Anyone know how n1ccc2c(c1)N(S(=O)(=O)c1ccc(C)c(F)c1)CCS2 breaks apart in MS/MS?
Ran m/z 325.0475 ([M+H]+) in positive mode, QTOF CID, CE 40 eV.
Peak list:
>30%: 152.041, 151.033, 137.017, 125.030, 119.060
<5%: 139.014, 138.014, 127.026, 124.021
Ion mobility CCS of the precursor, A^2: 167.4
